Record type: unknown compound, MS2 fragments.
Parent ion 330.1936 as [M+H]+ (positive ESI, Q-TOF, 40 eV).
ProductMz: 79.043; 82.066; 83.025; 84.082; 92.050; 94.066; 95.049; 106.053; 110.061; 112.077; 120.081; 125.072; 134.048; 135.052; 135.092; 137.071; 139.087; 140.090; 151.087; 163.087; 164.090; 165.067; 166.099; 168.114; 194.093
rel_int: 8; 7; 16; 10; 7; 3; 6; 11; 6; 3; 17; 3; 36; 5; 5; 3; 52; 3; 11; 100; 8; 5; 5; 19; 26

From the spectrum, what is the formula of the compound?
C17H23N5O2
Write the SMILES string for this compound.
CCC(NC(=O)N1CCCC(c2nc(C)no2)C1)c1ccncc1
